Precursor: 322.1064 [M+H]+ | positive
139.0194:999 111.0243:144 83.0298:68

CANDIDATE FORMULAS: C14H15F4NO3 (+1.0 ppm), C11H16F5NO4 (-2.6 ppm), C15H19N3OS2 (+6.8 ppm); 60 CHNOPSFCl formulas within 10 ppm
FORMULA: C14H15F4NO3
FRAGMENTS: 139.0194 C7H4FO2+, 111.0243 C6H4FO+
GROUPS: amide, phenol, methoxy, benzene ring, piperidine, trifluoromethyl, aryl fluoride
SMILES: C(=O)(c1cccc(O)c1F)N1CCCC(OC)(C(F)(F)F)C1
INSTRUMENT: Bruker timsTOF Pro 2
COLLISION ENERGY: 40 eV
CCS: 162.5
